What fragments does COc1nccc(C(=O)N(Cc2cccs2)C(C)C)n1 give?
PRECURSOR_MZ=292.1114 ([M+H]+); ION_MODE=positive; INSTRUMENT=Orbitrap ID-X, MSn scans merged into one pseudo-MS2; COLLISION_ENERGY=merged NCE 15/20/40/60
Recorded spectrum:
faint (below 5%) at m/z 68.979; 112.022 [C5H6NS+]; 154.068 [C8H12NS+].
moderate (5-30%) at m/z 44.979; 111.055 [C5H7N2O+]; 292.112 [C14H18N3O2S+].
intense (above 30% of base peak) at m/z 53.039 [C4H5+]; 97.011 [C5H5S+].
